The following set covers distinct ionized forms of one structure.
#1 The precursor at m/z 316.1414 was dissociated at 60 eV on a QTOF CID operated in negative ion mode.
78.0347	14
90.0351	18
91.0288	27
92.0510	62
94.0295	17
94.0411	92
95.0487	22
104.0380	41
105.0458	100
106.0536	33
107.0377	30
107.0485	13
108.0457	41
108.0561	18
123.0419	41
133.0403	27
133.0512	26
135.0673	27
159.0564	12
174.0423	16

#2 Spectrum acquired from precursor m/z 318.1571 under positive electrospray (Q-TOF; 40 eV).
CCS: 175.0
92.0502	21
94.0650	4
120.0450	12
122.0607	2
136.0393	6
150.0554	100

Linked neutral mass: 317.1487 from 316.1414 as [M-H]-; 317.1498 from 318.1571 as [M+H]+
{"formula": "C15H19N5O3", "fragments": "from the [M-H]- precursor, 108.0457 C6H6NO-, 105.0458 C6H5N2-, 104.0380 C6H4N2-, 94.0411 C4H4N3-, 92.0510 C6H6N-", "smiles": "COc1nc(C)ccc1C(=O)N1CC(OC)C(c2c[nH]nn2)C1"}
